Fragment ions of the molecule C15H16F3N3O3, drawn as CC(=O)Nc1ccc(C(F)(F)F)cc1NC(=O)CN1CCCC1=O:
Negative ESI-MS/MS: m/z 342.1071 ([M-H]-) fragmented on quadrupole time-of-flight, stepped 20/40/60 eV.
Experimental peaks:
- 88.020 2
- 115.030 7
- 135.037 6
- 155.043 100 [C7H5F2N2-]
- 175.049 98 [C7H6F3N2-]
- 181.022 2 [C8H3F2N2O-]
- 199.049 6 [C9H6F3N2-]
- 201.029 6 [C8H4F3N2O-]
- 217.059 22 [C9H8F3N2O-]
- 282.086 23 [C13H11F3N3O-]
- 300.097 94 [C13H13F3N3O2-]
- 342.107 99 [C15H15F3N3O3-]
